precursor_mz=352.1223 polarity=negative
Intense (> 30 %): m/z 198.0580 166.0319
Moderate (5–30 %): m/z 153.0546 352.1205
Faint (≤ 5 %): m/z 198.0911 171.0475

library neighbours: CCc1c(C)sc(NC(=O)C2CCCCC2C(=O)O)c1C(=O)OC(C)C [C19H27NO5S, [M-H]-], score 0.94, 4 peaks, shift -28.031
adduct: [M-H]-
candidate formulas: C17H23NO5S (-0.3 ppm), C15H17F2N5O3 (-1.0 ppm), C14H21F2NO7 (+2.7 ppm); 36 CHNOPSFCl formulas within 5 ppm
formula: C17H23NO5S
class: Thiophene carboxylic acids and derivatives
groups: carboxylic acid; ester; amide; methoxy; thiophene
smiles: CCCc1cc(C(=O)OC)c(NC(=O)C2CCCCC2C(=O)O)s1
instrument: Orbitrap ID-X
collision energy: NCE 15%
